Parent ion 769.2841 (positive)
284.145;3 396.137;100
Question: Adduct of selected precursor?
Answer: [2M+Na]+
Question: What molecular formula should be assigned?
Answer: C19H23N3O3S
Question: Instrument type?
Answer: Bruker timsTOF Pro 2
Question: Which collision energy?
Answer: 60 eV
Question: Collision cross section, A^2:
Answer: 272.0
